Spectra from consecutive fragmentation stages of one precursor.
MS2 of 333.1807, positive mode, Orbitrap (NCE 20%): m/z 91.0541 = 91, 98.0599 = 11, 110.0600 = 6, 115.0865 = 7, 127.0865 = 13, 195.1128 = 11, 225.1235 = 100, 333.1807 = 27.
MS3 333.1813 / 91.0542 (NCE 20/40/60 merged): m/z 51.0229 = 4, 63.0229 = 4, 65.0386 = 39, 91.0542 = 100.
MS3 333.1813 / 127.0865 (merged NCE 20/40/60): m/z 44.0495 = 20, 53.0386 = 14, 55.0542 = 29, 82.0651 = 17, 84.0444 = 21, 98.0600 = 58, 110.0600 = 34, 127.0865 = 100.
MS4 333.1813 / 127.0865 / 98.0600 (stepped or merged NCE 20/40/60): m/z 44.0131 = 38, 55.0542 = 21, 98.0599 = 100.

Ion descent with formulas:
C18H25N2O4+, minus C11H18N2O4 gives C7H7+
C18H25N2O4+, minus C12H14O3 gives C6H11N2O+, minus CH3N gives C5H8NO+
1. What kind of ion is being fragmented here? [M+H]+
2. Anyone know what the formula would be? C18H24N2O4
3. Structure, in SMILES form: NC(=O)CC1CN(C(=O)C2(OCc3ccccc3)CCOCC2)C1
